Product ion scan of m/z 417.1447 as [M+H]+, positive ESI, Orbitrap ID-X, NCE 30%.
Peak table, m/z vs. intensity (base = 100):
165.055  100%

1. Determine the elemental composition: C24H20N2O5
2. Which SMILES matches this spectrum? COc1ccc(OC)c(C(=O)c2oc3cc(NC(=O)c4ccccn4)ccc3c2C)c1
